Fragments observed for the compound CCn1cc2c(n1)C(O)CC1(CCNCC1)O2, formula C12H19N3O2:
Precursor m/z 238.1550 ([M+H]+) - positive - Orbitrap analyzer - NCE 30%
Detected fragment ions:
strong [30-100%] at m/z 141.0660	191.1181	220.1448.
medium [5-30%] at m/z 98.0965	125.0711	238.1554.
weak [0-5%] at m/z 42.0339	56.0496	82.0652	96.0808	108.0809	139.0868.
